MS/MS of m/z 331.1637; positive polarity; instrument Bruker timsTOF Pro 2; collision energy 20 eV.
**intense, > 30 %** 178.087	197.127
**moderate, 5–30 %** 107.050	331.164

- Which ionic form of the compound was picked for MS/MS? [M+H]+
- State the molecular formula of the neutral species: C16H21F3N2O2
- Precursor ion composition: C16H22F3N2O2+
- Groups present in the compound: amide; phenol; tertiary amine; benzene ring; piperazine; trifluoromethyl
- Write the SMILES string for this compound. C(F)(F)(F)CN1CCN(C(=O)Cc2ccc(O)cc2)C(C)(C)C1
